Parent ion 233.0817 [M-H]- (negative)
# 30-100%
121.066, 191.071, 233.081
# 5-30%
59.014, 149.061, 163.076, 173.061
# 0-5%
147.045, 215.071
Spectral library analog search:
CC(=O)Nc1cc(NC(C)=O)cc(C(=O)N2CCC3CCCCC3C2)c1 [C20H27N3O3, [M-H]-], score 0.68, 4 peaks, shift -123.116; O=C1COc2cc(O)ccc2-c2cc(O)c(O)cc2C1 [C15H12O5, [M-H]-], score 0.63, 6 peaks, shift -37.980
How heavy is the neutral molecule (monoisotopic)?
234.0892
Provide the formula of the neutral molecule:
C13H14O4
double_bond_equivalents:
7
SMILES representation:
CC(=O)c1c(O)cc2c(c1C)C(=O)CC(O)C2
Any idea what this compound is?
GTRI-02
Predominant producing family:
Streptomycetaceae
Instrument:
Orbitrap ID-X
Energy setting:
stepped or merged NCE 20/45/60
